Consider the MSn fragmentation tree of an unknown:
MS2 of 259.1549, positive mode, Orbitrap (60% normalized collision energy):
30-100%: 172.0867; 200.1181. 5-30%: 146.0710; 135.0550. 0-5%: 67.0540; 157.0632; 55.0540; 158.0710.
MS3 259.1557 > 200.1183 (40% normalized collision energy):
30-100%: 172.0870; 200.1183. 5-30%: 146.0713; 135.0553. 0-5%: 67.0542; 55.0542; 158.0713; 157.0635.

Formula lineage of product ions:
C14H19N4O+ -(C2H5NO)-> C12H14N3+
- By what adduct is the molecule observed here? [M+H]+
- Formula: C14H18N4O
- Proposed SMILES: CNC(=O)C1CCCCN1c1ccc(C#N)c(C)n1
